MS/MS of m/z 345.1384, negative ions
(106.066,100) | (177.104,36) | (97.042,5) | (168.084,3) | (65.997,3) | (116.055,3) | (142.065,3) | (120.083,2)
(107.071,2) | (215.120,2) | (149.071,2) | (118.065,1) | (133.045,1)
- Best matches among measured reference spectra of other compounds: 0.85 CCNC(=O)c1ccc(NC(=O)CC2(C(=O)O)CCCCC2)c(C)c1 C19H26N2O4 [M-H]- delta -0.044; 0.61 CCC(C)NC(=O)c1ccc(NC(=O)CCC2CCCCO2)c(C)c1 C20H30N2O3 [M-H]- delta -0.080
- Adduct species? [M-H]-
- Exact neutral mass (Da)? 346.1463
- Formula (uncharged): C17H22N4O2S
- Top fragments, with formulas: 177.104 C10H13N2O-; 106.066 C7H8N-
- Number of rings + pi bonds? 9
- Which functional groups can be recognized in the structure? amide, aniline nitrogen, benzene ring, thiazole
- Connectivity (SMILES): CCNC(=O)c1ccc(NCc2csc(CC(=O)NC)n2)c(C)c1
- Instrument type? Bruker timsTOF Pro 2
- Collision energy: 60 eV
- Collision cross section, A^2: 195.6
